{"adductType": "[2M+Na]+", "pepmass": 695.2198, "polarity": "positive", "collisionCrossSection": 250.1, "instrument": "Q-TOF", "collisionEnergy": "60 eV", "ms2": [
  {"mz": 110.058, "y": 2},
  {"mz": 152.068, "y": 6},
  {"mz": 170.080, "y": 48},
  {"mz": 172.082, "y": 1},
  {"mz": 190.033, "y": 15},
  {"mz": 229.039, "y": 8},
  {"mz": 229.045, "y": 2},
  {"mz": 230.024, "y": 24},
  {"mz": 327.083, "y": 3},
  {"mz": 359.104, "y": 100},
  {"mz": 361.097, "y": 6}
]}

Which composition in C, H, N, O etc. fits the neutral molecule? C16H20N2O4S. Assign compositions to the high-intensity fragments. 170.080 C6H13NNaO3+; 152.068 C6H11NNaO2+. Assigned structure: COCC(C)(CC(=O)O)NC(=O)CCc1nc2ccccc2s1.
